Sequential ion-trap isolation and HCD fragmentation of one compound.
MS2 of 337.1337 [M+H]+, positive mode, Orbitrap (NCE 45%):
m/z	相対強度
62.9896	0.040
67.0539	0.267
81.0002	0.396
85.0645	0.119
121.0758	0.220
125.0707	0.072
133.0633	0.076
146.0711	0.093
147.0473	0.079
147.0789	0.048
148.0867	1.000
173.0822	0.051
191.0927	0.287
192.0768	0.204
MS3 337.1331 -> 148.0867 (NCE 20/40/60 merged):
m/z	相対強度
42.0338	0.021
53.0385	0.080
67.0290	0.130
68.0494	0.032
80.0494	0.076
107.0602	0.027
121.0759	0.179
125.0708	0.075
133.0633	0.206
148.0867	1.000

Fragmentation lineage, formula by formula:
C15H21N4O3S+ -(C7H11NO3S)-> C8H10N3+
formula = C15H20N4O3S
smiles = Cc1cc(C(=O)NC(C)C2(S(C)(=O)=O)CC2)n2nc(C)cc2n1
